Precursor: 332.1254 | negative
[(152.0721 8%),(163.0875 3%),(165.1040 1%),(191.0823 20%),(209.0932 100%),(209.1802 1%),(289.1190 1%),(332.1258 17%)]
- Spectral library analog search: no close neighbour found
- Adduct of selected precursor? [M-H]-
- Molecular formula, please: C16H19N3O5
- Major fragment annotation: 209.0932 C10H13N2O3-, 191.0823 C10H11N2O2-, 152.0721 C8H10NO2-
- Any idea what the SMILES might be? O=C(CN1C(=O)C2CCCCC2C1=O)NC(=O)NCc1ccco1
- Which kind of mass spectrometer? Bruker timsTOF Pro 2
- Energy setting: 20/40/60 eV combined
- Collision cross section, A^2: 179.5
